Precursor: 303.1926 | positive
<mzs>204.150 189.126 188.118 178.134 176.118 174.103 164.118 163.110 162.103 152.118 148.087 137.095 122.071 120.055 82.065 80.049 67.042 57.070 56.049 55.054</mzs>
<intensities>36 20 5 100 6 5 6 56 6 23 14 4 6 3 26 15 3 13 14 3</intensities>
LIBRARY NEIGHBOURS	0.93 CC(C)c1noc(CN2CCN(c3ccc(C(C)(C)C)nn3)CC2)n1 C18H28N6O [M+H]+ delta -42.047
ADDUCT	[M+H]+
FORMULA	C15H22N6O
GROUPS	tertiary amine; piperazine
SMILES	CC(C)(C)c1ccc(N2CCN(Cc3ncon3)CC2)nn1
INSTRUMENT	Orbitrap ID-X
COLLISION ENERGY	NCE 60%
